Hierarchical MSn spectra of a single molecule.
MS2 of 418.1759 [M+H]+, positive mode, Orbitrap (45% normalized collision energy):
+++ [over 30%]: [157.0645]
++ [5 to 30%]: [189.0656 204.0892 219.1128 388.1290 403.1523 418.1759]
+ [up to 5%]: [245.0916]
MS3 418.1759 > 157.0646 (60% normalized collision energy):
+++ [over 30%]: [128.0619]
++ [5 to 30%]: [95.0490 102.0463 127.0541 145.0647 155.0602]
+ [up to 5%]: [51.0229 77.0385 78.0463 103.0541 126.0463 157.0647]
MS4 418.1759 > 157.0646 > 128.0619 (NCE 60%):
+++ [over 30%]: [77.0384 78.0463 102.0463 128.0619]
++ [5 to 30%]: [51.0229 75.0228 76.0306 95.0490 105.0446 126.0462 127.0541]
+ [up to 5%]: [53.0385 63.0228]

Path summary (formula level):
C24H24N3O4+ -(C13H15N3O3)-> C11H9O+ -(CHO)-> C10H8+
{"formula": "C24H23N3O4", "smiles": "C(=O)(NCc1ccc(-c2ccoc2)cc1)c1cc(-c2cc(OC)ccc2OC)nn1C"}
